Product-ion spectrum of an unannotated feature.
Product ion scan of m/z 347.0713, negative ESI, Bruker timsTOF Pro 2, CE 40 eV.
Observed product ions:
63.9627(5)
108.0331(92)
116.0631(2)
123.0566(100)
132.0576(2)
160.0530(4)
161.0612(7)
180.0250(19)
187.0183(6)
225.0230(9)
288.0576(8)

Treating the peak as [M-H]- leaves a neutral of 347.0713 + 1.0073 = 348.0786 Da.
Even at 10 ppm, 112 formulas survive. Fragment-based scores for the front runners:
C9H22ClN4O4PS -0.6 ppm, 99%
C8H18ClFN6O4S +0.9 ppm, 100%
C14H10F2N6O3 +1.0 ppm, 98%
C16H16N2O5S +1.7 ppm, 100%
C11H11F3N6O4 -2.3 ppm, 98%
Equal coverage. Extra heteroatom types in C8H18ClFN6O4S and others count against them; C16H16N2O5S stands (+1.7 ppm, RDBE 10).
So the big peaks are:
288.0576 C14H12N2O3S-, loss of C2H3O2
225.0230 C10H9O4S-, loss of C6H6N2O
187.0183 C6H7N2O3S-, loss of C10H8O2
180.0250 C9H8O2S-, loss of C7H7N2O3
161.0612 C10H9O2-, loss of C6H6N2O3S
160.0530 C10H8O2-, loss of C6H7N2O3S
123.0566 C6H7N2O-, loss of C10H8O4S
108.0331 C5H4N2O-, loss of C11H11O4S
63.9627 O2S-, loss of C16H15N2O3
These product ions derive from COc1ccc(NS(=O)(=O)c2cc(C(=O)O)cc3c2CCC3)cn1, molecular formula C16H16N2O5S.
